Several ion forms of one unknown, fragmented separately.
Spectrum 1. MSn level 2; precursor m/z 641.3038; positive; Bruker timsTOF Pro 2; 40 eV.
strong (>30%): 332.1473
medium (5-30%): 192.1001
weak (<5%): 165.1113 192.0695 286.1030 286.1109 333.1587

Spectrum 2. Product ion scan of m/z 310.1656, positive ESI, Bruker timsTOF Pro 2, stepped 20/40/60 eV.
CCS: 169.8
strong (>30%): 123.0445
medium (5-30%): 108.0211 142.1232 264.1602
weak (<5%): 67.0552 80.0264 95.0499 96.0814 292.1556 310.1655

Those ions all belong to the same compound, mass 309.1573 from 641.3038 as [2M+Na]+; 309.1583 from 310.1656 as [M+H]+.
FORMULA	C16H23NO5
FRAGMENTS	from the [2M+Na]+ precursor, 332.1473 C16H23NNaO5+; 192.1001 C9H15NNaO2+
SMILES	CCOC1CC(NC(=O)c2ccoc2CC)(C(=O)O)C1(C)C
